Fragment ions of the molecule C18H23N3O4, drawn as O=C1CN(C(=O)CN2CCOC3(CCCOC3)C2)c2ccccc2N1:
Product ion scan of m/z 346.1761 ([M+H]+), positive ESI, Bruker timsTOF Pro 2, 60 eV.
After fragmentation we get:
          mz       Height   Annotation
--------------------------------------
    133.0766          100      C8H9N2+
    161.0711           28     C9H9N2O+
     86.0600           21      C4H8NO+
     92.0499           18       C6H6N+
     97.0653            9       C6H9O+
    132.0681            7      C8H8N2+
    119.0604            6      C7H7N2+
    112.0758            6     C6H10NO+
    170.1177            6    C9H16NO2+
     71.0495            4       C4H7O+
    147.0558            4     C8H7N2O+
    100.0765            4     C5H10NO+
     77.0388            4        C6H5+
     79.0537            4        C6H7+
    140.1067            4     C8H14NO+
    131.0601            4      C8H7N2+
Collision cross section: 184.1
